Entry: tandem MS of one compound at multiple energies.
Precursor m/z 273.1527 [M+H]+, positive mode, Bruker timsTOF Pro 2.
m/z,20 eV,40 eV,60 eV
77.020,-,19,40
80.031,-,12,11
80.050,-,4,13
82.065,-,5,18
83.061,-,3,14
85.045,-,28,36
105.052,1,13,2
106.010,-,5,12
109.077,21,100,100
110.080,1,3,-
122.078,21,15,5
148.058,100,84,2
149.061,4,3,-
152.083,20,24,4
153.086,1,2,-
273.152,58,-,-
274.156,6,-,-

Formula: C12H18F2N4O
Best-matching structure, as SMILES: C(F)(F)C1CCCN1C(=O)NCCc1cnn(C)c1
Record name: (2S)-2-(difluoromethyl)-N-[2-(1-methyl-1H-pyrazol-4-yl)ethyl]pyrrolidine-1-carboxamide
